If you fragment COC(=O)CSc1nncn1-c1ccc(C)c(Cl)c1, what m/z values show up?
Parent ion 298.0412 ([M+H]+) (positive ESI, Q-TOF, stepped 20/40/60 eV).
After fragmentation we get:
#1 183.999 / 11
#2 203.052 / 13
#3 224.005 / 10 C9H7ClN3S+
#4 238.021 / 24 C10H9ClN3S+
#5 266.016 / 70 C11H9ClN3OS+
#6 298.042 / 100 C12H13ClN3O2S+
